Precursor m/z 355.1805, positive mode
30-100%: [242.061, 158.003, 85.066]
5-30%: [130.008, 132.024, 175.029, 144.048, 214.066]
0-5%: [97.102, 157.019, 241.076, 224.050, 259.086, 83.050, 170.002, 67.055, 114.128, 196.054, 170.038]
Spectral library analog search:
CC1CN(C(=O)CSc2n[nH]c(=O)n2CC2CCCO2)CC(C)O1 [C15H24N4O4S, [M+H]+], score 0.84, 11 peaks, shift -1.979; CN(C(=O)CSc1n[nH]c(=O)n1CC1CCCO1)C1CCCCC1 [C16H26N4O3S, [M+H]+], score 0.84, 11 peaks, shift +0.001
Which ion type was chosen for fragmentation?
[M+H]+
Based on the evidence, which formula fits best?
C16H26N4O3S
Which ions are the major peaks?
242.061 C9H12N3O3S+; 158.003 C4H4N3O2S+; 157.019 C4H5N4OS+; 144.048 C6H10NOS+; 132.024 C3H6N3OS+; 130.008 C3H4N3OS+; 97.102 C7H13+; 85.066 C5H9O+
Neutral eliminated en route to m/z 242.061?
C7H15N
Count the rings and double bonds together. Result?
6
Structure, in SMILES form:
O=C(CSc1n[nH]c(=O)n1CC1CCCO1)NC1CCCCCC1
Which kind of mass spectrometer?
Bruker timsTOF Pro 2
Which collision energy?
40 eV
Collision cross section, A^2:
191.6
